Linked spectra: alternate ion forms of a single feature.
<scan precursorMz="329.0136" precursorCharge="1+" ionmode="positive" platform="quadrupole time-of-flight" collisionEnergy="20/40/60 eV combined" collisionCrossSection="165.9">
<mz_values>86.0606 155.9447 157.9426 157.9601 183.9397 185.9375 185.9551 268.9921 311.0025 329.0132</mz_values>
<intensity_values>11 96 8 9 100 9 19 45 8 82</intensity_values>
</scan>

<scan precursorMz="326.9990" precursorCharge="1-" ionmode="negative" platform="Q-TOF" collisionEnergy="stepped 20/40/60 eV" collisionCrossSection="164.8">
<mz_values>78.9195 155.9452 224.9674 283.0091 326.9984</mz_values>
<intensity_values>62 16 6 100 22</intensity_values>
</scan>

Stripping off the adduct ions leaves 328.0063 from 329.0136 as [M+H]+; 328.0063 from 326.9990 as [M-H]-.
- Which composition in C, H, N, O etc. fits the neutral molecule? C12H13BrN2O4
- Fragment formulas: from the [M+H]+ precursor, 268.9921 C10H10BrN2O2+; 185.9551 C6H5BrNO+; 183.9397 C6H3BrNO+; 155.9447 C5H3BrN+; 86.0606 C4H8NO+
- Any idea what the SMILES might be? O=C(O)CC1COCCN1C(=O)c1cncc(Br)c1
